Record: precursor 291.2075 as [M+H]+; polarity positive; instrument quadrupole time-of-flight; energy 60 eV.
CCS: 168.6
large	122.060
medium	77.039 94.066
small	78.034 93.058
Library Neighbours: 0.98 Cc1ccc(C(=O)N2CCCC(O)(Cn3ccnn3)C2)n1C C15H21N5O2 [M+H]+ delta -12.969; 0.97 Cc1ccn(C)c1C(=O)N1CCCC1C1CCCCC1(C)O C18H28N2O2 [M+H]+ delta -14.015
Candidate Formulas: C10H26N8S (+0.4 ppm), C17H26N2O2 (+2.7 ppm), C15H31O3P (-3.0 ppm), C14H30N2O2S (-8.9 ppm), C12H24F2N6 (-9.7 ppm); 9 CHNOPSFCl formulas within 10 ppm
Formula: C17H26N2O2
Precursor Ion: C17H27N2O2+
Fragments: 122.060 C7H8NO+, 94.066 C6H8N+, 77.039 C6H5+
Smiles: Cc1ccc(C(=O)N2CCCC2C2CCCCC2O)n1C
